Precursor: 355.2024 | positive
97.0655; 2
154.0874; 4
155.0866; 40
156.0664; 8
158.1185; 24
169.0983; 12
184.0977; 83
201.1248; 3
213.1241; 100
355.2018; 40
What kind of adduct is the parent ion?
[M+H]+
Candidate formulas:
C21H26N2O3 (+2.2 ppm), C15H28F2N2O5 (-4.2 ppm), C14H31N2O6P (+8.9 ppm); 44 CHNOPSFCl formulas within 10 ppm
What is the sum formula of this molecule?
C21H26N2O3
Give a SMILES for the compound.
Cc1ccc(CNC(=O)N2CCOC3(CCOCC3)C2)c2ccccc12
MS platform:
Bruker timsTOF Pro 2
CE:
20 eV
CCS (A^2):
185.4
